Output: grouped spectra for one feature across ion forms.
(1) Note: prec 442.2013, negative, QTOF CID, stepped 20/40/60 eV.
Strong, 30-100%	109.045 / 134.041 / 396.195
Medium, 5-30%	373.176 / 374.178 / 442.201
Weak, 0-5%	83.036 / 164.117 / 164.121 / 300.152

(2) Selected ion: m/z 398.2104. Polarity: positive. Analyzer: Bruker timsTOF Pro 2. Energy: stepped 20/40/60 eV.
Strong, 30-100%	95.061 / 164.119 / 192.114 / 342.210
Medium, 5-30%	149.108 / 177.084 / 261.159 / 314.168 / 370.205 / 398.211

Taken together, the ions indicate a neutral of 397.2031 from 442.2013 as [M+HCOO]-, 397.2031 from 398.2104 as [M+H]+.
FORMULA	C20H24FN7O
FRAGMENTS	from the [M+H]+ precursor, 314.168 C18H21FN3O+, 192.114 C10H14N3O+
SMILES	Cc1nnnn1C(Cc1ccc(F)cc1)C(=O)N1CCC(Cc2cnn(C)c2)C1
